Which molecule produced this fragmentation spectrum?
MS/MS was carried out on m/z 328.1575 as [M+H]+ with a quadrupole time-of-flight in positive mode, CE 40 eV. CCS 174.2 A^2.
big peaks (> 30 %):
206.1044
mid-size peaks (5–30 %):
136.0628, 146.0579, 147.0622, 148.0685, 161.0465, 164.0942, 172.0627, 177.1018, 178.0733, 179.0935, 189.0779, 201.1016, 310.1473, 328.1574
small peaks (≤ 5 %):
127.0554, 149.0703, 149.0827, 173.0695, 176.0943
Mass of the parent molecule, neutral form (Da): 327.1495
Formula, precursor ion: C17H19FN5O+
Provide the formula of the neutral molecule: C17H18FN5O
Ring/double-bond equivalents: 11
Which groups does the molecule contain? alcohol, aniline nitrogen, benzene ring, pyrrolidine, imidazole, pyrimidine, aryl fluoride
Compound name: 1-(9-ethyl-9H-purin-6-yl)-5-(3-fluorophenyl)pyrrolidin-3-ol
Structure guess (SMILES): CCn1cnc2c(N3CC(O)CC3c3cccc(F)c3)ncnc21
